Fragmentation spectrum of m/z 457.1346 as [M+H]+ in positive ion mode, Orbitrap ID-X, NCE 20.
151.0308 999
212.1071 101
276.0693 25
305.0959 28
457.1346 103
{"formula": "C24H25ClN2O3S", "smiles": "COc1ccc(S(=O)(=O)Nc2ccccc2CN(C)CC=Cc2ccc(Cl)cc2)cc1", "name": "kn-92"}
